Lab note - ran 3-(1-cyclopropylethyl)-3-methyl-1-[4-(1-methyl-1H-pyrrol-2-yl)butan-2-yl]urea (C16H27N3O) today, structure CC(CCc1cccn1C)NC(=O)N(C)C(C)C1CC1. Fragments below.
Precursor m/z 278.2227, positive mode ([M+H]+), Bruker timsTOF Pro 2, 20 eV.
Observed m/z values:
weak [<5%]:
205.135 [C12H17N2O+],190.160,161.109 [C10H13N2+],129.103 [C6H13N2O+],126.093 [C7H12NO+],108.082 [C7H10N+],100.113 [C6H14N+]
medium [5-30%]:
278.223 [C16H28N3O+],221.202,204.177,191.119 [C11H15N2O+],162.129,148.113,136.113 [C9H14N+],122.098 [C8H12N+],94.066 [C6H8N+]
strong [>30%]:
247.182 [C15H23N2O+],210.161 [C11H20N3O+],179.119 [C10H15N2O+],153.140 [C9H17N2+]
